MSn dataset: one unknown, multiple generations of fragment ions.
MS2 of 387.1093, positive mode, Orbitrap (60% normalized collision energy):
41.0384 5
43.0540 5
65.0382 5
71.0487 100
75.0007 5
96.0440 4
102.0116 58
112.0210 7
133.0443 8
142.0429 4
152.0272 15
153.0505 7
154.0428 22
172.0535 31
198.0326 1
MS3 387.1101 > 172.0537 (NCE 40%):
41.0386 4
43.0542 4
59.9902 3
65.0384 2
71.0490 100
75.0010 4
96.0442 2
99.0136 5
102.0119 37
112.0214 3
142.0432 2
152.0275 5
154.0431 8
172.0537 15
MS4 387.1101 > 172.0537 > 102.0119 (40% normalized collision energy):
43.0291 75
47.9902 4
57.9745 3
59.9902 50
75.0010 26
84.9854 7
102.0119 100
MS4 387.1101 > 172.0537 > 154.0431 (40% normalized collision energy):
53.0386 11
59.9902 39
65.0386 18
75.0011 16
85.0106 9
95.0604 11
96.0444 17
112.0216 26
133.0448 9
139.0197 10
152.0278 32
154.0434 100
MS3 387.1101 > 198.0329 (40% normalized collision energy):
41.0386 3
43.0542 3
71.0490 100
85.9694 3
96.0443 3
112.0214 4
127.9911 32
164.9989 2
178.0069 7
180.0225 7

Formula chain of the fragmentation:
C16H18F3N4O2S+ -(C10H8F3NO)-> C6H10N3OS+ -(C4H6O)-> C2H4N3S+
C16H18F3N4O2S+ -(C10H8F3NO)-> C6H10N3OS+ -(H2O)-> C6H8N3S+
C16H18F3N4O2S+ -(C9H10F3N)-> C7H8N3O2S+
Adduct: [M+H]+
Formula: C16H17F3N4O2S
Smiles: CC(NC(=O)Nc1nnc(C2CCCO2)s1)c1cccc(C(F)(F)F)c1
